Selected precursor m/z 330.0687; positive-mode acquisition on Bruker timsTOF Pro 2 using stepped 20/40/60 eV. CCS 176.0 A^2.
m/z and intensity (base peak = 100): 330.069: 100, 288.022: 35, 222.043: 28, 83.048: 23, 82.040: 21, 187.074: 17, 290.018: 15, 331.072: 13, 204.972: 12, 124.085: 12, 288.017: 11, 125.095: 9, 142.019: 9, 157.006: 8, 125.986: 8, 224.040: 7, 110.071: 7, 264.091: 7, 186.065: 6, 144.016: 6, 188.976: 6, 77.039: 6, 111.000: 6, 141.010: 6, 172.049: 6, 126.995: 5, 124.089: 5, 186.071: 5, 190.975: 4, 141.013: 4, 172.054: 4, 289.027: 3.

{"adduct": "[M+H]+", "neutral_mass": "329.0601", "formula": "C13H16ClN3O3S", "fragments": "288.022 C10H11ClN3O3S+; 204.972 C7H6ClO3S+; 82.040 C3H4N3+", "diagnostic_ions": "77.039 = phenyl", "groups": "methoxy; sulfonamide; benzene ring; pyrazole; aryl chloride", "smiles": "c1cc(NS(=O)(=O)c2ccc(OC)c(Cl)c2)nn1C(C)C"}
